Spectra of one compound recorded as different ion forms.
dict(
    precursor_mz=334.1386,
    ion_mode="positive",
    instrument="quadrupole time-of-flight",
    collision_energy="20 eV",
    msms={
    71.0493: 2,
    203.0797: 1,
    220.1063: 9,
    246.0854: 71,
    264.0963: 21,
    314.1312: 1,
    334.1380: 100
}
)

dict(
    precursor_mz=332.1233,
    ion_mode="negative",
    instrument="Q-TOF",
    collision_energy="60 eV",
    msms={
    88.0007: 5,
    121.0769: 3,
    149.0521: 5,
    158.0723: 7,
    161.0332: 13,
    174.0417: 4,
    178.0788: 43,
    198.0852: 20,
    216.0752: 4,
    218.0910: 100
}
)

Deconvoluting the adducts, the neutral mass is 333.1313 from 334.1386 as [M+H]+, 333.1306 from 332.1233 as [M-H]-.
Formula	C14H18F3N3O3
Fragments	from the [M+H]+ precursor, 264.0963 C10H13F3N3O2+, 246.0854 C10H11F3N3O+, 220.1063 C9H13F3N3+
Smiles	O=C(OC1CCOC1)N1CCC(c2ncc(C(F)(F)F)[nH]2)CC1
